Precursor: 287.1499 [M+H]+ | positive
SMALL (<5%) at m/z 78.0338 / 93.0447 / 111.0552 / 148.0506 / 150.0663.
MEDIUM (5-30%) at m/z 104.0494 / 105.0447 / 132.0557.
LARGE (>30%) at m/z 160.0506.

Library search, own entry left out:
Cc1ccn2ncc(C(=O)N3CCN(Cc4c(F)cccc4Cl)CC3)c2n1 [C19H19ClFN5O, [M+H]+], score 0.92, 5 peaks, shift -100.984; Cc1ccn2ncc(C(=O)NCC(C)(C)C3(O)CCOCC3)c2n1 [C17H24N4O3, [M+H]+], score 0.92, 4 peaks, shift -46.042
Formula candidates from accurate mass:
C15H18N4O2 (-1.2 ppm), C10H18F4N4O (+3.3 ppm), C12H24F2O3S (+4.2 ppm); 13 CHNOPSFCl formulas within 5 ppm
Formula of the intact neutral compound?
C15H18N4O2
Major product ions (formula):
160.0506 C8H6N3O+, 132.0557 C7H6N3+, 104.0494 C7H6N+
Moieties:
amide, pyridine, pyrazole
Annotation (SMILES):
CC1(C)OCC2CC21NC(=O)c1cnn2ccc(N)cc12
Instrument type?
Orbitrap ID-X
Energy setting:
NCE 60%
